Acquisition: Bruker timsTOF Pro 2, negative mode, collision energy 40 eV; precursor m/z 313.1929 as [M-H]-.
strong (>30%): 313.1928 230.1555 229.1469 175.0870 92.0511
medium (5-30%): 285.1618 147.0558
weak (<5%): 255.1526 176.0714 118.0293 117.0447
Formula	C19H26N2O2
Name	N-cyclopropyl-4-(3,3-dimethylcyclohexaneamido)benzamide
Smiles	CC1(C)CCCC(C(=O)Nc2ccc(C(=O)NC3CC3)cc2)C1
